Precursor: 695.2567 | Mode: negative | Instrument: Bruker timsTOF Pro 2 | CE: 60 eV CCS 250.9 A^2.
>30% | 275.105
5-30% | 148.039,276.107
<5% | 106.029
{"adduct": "[2M-H]-", "neutral_mass": "348.1321", "formula": "C17H20N2O6", "smiles": "O=C(O)CCN(C(=O)c1ccc2c(c1)OCC(=O)N2)C1CCOCC1"}
